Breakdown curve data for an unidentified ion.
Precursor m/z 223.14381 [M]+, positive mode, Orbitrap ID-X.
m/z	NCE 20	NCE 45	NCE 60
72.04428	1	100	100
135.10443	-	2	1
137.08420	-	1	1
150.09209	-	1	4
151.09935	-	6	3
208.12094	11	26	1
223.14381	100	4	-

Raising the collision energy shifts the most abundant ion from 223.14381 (C12H19N2O2+) to 72.04428 (C3H6NO+).
{"fragments": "208.12094 C11H16N2O2+, 72.04428 C3H6NO+", "formula": "C12H19N2O2+", "class": "Benzene and substituted derivatives / Phenoxy compounds", "name": "Neostigmine", "smiles": "CN(C)C(=O)Oc1cccc([N+](C)(C)C)c1"}
